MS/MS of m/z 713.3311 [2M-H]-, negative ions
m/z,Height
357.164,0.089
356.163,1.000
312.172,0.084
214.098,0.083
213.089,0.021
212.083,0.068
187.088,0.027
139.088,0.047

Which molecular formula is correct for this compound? C19H23N3O4. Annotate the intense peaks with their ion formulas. 356.163 C19H22N3O4-; 312.172 C18H22N3O2-; 214.098 C12H12N3O-; 212.083 C12H10N3O-; 139.088 C7H11N2O-. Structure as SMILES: CC(C)(C)Cc1nc(-c2cccc(C(=O)N3CCCC3C(=O)O)c2)no1. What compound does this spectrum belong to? (2R)-1-{3-[5-(2,2-dimethylpropyl)-1,2,4-oxadiazol-3-yl]benzoyl}pyrrolidine-2-carboxylic acid. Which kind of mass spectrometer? Bruker timsTOF Pro 2. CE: 20/40/60 eV combined. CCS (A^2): 254.5.
